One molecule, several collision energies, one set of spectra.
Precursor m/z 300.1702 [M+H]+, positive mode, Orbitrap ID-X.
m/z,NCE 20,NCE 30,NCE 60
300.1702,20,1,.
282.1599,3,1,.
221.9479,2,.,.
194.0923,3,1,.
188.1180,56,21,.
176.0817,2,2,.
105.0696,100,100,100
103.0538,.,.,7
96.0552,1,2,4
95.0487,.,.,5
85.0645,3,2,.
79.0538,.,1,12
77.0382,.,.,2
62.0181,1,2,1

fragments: 188.1180 C11H14N3+; 105.0696 C8H9+; 79.0538 C6H7+
formula: C17H21N3O2
smiles: Cc1cccc(Cn2nccc2NC(=O)C2CCOCC2)c1
